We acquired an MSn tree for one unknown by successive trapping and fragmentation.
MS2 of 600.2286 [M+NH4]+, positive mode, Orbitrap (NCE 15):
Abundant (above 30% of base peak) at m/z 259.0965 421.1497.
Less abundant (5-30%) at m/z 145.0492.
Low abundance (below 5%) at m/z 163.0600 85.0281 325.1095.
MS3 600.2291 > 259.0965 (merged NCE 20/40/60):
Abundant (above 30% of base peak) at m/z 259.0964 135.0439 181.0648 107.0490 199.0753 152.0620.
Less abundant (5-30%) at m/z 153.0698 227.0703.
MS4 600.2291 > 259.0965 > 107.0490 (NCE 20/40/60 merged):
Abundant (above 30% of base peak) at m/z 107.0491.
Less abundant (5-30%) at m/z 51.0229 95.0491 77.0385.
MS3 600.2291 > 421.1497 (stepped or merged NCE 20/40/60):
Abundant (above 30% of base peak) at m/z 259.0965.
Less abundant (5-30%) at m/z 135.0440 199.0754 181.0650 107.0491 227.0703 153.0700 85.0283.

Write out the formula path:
C27H38NO14+ -(C12H23NO10)-> C15H15O4+ -(C8H8O3)-> C7H7O+
C27H38NO14+ -(C6H13NO5)-> C21H25O9+
Write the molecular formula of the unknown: C27H34O14. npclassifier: Shikimates and Phenylpropanoids / Stilbenoids / Monomeric stilbenes. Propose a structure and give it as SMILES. OC1C(Oc2cc(O)cc(C=Cc3ccc(OC4OC(CO)C(O)C(O)C4O)c(OC)c3)c2)OC(CO)C(O)C1O. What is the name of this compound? Gnetifolin K.
